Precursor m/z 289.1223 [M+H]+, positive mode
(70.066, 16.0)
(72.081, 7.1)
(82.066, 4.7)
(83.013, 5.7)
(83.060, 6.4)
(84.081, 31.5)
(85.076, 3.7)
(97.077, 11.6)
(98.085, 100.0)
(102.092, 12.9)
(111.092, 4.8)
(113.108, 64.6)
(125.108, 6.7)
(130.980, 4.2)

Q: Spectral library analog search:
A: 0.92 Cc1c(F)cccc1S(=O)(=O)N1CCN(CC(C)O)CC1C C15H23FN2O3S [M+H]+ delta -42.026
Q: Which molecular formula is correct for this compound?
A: C12H20N2O4S
Q: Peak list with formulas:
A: 113.108 C6H13N2+, 102.092 C5H12NO+, 98.085 C5H10N2+, 84.081 C5H10N+, 70.066 C4H8N+
Q: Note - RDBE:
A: 4
Q: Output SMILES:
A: CC(O)CN1CCN(S(=O)(=O)c2ccco2)C(C)C1
Q: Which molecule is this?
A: 1-[4-(furan-2-sulfonyl)-3-methylpiperazin-1-yl]propan-2-ol
Q: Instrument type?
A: Bruker timsTOF Pro 2
Q: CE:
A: 60 eV
Q: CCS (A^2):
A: 162.8
